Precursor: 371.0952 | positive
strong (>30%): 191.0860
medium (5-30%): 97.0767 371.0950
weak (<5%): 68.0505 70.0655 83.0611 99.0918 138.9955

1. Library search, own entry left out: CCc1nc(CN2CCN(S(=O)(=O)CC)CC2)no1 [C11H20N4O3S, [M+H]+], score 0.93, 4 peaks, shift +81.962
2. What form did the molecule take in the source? [M+H]+
3. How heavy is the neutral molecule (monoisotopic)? 370.0866
4. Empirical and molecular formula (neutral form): C15H19ClN4O3S
5. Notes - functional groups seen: tertiary amine, sulfonamide, benzene ring, piperazine, aryl chloride
6. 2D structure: C1CN(Cc2noc(-c3cccc(Cl)c3)n2)CCN1S(=O)(=O)CC
7. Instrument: Bruker timsTOF Pro 2
8. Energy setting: stepped 20/40/60 eV
9. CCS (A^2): 189.6
